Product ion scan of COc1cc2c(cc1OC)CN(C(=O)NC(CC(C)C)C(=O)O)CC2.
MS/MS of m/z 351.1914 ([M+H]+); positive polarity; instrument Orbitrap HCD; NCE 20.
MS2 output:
86.096 = 19 "C5H12N+"; 220.097 = 100 "C12H14NO3+"; 305.186 = 6 "C17H25N2O3+"; 351.191 = 4 "C18H27N2O5+"
